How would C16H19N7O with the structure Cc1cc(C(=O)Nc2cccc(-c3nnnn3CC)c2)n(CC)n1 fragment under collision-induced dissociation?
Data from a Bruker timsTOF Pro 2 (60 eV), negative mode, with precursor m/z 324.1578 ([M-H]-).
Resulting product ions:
strong (>30%): 81.0463 [C4H5N2-] 158.0365
medium (5-30%): 115.0305 143.0254 238.0734
weak (<5%): 131.0494 68.0504 142.0426 [C8H4N3-] 169.0634 182.0728 [C11H8N3-]
Collision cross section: 181.4
